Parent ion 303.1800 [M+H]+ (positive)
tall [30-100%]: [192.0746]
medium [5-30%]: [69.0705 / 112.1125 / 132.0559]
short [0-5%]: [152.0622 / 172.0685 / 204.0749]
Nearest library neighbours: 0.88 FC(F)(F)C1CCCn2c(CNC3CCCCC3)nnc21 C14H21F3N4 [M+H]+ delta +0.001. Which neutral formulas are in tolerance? C14H21F3N4 (+3.0 ppm), C16H30OS2 (-3.6 ppm), C13H23FN4O3 (-8.9 ppm); 19 CHNOPSFCl formulas within 10 ppm. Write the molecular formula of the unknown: C14H21F3N4. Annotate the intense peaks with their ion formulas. 192.0746 C7H9F3N3+; 172.0685 C7H8F2N3+; 152.0622 C7H7FN3+; 132.0559 C7H6N3+; 112.1125 C7H14N+; 69.0705 C5H9+. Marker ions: 69.0705 = prenyl cation. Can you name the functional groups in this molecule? tertiary amine; trifluoromethyl; prenyl. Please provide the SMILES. CC(C)=CCN(C)Cc1nnc2n1CCCC2C(F)(F)F. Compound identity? methyl(3-methylbut-2-en-1-yl){[8-(trifluoromethyl)-5H,6H,7H,8H-[1,2,4]triazolo[4,3-a]pyridin-3-yl]methyl}amine. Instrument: Bruker timsTOF Pro 2. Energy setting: 40 eV. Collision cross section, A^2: 166.9.
